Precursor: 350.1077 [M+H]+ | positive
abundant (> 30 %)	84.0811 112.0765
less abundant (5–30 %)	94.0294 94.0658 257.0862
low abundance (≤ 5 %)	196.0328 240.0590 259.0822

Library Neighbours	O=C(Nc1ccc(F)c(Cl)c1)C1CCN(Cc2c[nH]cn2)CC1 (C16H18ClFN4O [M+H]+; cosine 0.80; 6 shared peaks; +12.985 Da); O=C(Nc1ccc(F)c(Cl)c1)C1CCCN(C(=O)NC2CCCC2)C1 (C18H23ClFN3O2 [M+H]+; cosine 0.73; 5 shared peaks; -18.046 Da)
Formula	C17H17ClFN3O2
Rdbe	10
Groups	amide, benzene ring, piperidine, aryl fluoride, aryl chloride
Smiles	O=C(Nc1ccc(F)c(Cl)c1)C1CCN(C(=O)c2ccc[nH]2)CC1
Name	N-(3-chloro-4-fluorophenyl)-1-(1H-pyrrole-2-carbonyl)piperidine-4-carboxamide
Instrument	Bruker timsTOF Pro 2
Collision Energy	40 eV
Ccs	180.8
